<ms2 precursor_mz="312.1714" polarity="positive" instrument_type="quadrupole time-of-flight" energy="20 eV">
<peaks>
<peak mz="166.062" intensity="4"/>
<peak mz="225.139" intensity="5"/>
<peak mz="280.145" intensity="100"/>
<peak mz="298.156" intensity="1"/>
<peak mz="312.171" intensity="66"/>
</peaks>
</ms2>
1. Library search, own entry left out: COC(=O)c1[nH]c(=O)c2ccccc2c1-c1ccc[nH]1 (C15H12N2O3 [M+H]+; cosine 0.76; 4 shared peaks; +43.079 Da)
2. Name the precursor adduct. [M+H]+
3. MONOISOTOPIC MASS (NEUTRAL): 311.1634
4. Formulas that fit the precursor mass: C10H23ClFN7O (+1.5 ppm), C18H21N3O2 (+2.4 ppm), C15H25ClF3N (+4.4 ppm), C13H22ClN7 (+5.1 ppm), C13H19F2N7 (-9.2 ppm); 24 CHNOPSFCl formulas within 10 ppm
5. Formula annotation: C18H21N3O2
6. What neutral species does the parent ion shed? CH4O (methanol) to 280.145
7. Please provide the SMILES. COC(=O)c1cnc(N2CCC(C)(c3ccccc3)CC2)cn1
